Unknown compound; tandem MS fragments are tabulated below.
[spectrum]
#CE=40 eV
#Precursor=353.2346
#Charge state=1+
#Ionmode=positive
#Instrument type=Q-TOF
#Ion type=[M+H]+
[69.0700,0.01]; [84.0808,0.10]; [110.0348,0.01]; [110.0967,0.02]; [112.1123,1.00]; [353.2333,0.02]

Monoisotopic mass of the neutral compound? 352.2263
For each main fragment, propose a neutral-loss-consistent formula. 112.1123 C7H14N+, 84.0808 C5H10N+
So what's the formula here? C21H28N4O
Total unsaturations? 10
Write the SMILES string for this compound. CCN1CCC(n2nccc2NC(=O)CC2CC2c2ccccc2)CC1
